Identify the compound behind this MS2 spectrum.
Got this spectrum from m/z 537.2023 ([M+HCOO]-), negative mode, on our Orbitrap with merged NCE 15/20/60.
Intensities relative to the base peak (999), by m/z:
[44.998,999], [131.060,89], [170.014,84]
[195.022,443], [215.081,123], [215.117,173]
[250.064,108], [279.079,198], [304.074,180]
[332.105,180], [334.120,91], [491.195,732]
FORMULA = C23H32N4O6S
SMILES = O=C(CN1C(=O)C2CCCCN2c2ccc(S(=O)(=O)N3CCCC3)cc21)NCC1COCCO1
